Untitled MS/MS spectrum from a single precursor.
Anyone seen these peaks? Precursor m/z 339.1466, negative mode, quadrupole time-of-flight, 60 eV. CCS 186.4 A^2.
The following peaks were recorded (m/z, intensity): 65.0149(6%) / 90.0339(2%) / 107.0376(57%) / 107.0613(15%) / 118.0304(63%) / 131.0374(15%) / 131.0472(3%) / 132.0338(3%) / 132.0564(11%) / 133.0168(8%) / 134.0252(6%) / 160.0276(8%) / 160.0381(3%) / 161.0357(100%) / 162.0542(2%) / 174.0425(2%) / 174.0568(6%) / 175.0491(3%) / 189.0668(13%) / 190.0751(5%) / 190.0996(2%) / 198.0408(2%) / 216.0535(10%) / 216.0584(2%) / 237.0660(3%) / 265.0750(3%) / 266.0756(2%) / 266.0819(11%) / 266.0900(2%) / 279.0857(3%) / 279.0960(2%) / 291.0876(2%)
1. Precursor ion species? [M-H]-
2. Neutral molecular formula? C18H20N4O3
3. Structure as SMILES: COc1ccc(NC(=O)c2cc(C3CC3)[nH]n2)c(C(=O)NC2CC2)c1
